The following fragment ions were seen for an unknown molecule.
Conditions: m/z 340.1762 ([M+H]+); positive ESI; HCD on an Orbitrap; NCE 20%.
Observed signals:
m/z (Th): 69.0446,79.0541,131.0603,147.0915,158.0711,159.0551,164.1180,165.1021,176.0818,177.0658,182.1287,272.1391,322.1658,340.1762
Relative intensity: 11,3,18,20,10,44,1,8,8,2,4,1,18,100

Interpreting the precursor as [M+H]+ gives M = 340.1762 - 1.0073, i.e. 339.1689 Da.
How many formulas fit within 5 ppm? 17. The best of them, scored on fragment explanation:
C10H25N7O4S +0.1 ppm, 25%
C13H22ClN9 +0.7 ppm, 48%
C18H21N5O2 -1.8 ppm, 100%
C9H23FN9O2P -2.1 ppm, 38%
C10H23ClFN9O -2.6 ppm, 27%
Peak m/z 322.1658 is consistent with C18H20N5O+, a subformula of C18H21N5O2 but not of C13H22ClN9.
Fragments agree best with C18H21N5O2, which has 11 rings plus double bonds and a -1.8 ppm error.
Going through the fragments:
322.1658 C18H20N5O+, loss of water (H2O)
165.1021 C9H13N2O+, loss of C9H9N3O
159.0551 C9H7N2O+, loss of C9H15N3O
158.0711 C9H8N3+, loss of C9H14N2O2
147.0915 C9H11N2+, loss of C9H11N3O2
131.0603 C8H7N2+, loss of C10H15N3O2
69.0446 C3H5N2+, loss of C15H17N3O2
Suggested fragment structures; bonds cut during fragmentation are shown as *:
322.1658 *C1CC(Cn2cccn2)CC1NC(=O)Cc1c[nH]c2cccnc12
165.1021 *C1CC(Cn2cccn2)CC1O
159.0551 *C(=O)Cc1c[nH]c2cccnc12
147.0915 *C1CC(Cn2cccn2)CC1*
ID: c1cnn(CC2CC(O)C(NC(=O)Cc3c[nH]c4cccnc34)C2)c1  FORMULA: C18H21N5O2
